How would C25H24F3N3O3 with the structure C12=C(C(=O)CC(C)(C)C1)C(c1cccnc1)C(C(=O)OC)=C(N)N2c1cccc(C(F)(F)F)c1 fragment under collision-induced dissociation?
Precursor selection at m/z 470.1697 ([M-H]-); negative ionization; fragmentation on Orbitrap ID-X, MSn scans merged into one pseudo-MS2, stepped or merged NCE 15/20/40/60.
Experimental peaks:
| Mass | Intensity |
| ----- | ----- |
| 57.0345 | 22 |
| 65.9983 | 999 |
| 98.0244 | 370 |
| 160.0379 | 246 |
| 184.0379 | 23 |
| 240.1005 | 41 |
| 266.0797 | 49 |
| 282.1110 | 758 |
